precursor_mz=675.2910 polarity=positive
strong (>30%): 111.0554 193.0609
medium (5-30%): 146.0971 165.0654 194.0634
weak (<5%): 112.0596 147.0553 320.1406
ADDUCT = [2M+H]+
FORMULA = C19H19N3O3
SMILES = O=C(Nc1cnccc1O)C1CC(=O)N(c2ccc3c(c2)CCC3)C1
INSTRUMENT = Bruker timsTOF Pro 2
COLLISION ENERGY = 60 eV
CCS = 250.4
